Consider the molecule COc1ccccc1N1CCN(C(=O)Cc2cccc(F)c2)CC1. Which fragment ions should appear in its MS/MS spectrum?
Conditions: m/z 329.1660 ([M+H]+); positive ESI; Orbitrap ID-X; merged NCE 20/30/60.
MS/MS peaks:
big peaks, > 30 %	329.1654 [C19H22FN2O2+] / 193.1333 [C11H17N2O+] / 109.0447 [C7H6F+] / 206.0975 [C12H13FNO+] / 150.0912 [C9H12NO+] / 286.1238 [C17H17FNO2+]
mid-size peaks, 5–30 %	118.0649 [C8H8N+] / 120.0442 [C7H6NO+] / 121.0520 [C7H7NO+] / 70.0650 [C4H8N+] / 135.0602
small peaks, ≤ 5 %	140.0817 / 136.0756 [C8H10NO+] / 191.1179 [C11H15N2O+] / 190.0896 [C11H11FN2+] / 119.0727 [C8H9N+] / 95.0126
